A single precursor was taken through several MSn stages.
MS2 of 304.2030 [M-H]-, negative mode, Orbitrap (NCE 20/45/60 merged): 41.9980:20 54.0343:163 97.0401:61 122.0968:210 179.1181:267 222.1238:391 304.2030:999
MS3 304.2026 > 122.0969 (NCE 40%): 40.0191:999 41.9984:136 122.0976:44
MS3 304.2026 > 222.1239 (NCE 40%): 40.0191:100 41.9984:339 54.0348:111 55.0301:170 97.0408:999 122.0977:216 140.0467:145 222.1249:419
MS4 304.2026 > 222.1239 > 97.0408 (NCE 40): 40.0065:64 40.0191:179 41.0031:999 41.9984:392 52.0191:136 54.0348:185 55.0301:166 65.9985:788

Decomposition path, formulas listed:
C17H26N3O2- -(C6H10)-> C11H16N3O2-
1. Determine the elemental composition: C17H27N3O2
2. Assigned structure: CNc1cc(=O)n(C2CCCCC2)c(=O)n1C1CCCCC1
3. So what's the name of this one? 1,3-dicyclohexyl-6-(methylamino)-2,4(1H,3H)-pyrimidinedione
